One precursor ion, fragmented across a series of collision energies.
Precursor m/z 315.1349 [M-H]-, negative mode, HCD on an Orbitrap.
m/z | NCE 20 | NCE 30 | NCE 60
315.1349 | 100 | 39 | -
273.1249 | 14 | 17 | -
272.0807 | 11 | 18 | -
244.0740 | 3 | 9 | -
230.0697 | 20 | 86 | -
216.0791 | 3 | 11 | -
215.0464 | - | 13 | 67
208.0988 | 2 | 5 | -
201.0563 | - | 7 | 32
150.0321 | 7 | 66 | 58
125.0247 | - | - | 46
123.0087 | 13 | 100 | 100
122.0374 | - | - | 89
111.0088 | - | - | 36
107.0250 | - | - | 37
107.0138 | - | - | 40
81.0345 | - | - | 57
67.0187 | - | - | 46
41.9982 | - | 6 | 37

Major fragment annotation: 273.1249 C15H17N2O3-; 272.0807 C14H12N2O4-; 230.0697 C12H10N2O3-; 150.0321 C8H6O3-; 122.0374 C7H6O2-; 107.0250 C5H3N2O-; 81.0345 C5H5O-; 67.0187 C4H3O-
Top-ranked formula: C17H20N2O4
Deduced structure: CC(C)Oc1ccc(C(=O)NN=Cc2ccc(C)o2)cc1OC
